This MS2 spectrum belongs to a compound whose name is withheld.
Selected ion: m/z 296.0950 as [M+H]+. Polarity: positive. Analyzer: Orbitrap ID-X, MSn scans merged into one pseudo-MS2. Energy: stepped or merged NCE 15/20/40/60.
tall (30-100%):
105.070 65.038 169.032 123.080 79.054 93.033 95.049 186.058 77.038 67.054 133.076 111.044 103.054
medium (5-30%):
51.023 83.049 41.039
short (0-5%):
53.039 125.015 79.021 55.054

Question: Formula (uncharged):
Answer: C14H17NO4S
Question: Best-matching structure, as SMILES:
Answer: Cc1ccc(S(=O)(=O)NC2C=CC(C(=O)O)C2)cc1C
